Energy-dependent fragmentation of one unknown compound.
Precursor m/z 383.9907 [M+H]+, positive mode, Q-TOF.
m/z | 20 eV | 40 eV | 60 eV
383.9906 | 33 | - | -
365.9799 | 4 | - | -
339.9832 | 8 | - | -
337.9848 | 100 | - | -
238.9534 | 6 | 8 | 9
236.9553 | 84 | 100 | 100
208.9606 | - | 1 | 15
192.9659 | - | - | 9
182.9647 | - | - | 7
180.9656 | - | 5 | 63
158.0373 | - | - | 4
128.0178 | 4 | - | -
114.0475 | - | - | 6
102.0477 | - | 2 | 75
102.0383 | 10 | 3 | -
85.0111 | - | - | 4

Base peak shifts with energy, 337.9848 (C14H13BrNO2S+) first, then 236.9553 (C10H6BrO2+) at the top of the ramp.
{"fragments": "337.9848 C14H13BrNO2S+, 236.9553 C10H6BrO2+, 208.9606 C9H6BrO+, 180.9656 C8H6Br+, 102.0477 C8H6+, 102.0383 C4H8NS+", "formula": "C15H14BrNO4S", "smiles": "o1c(C(=O)NC2(C(=O)O)CCSC2)c(C)c2cc(Br)ccc12"}
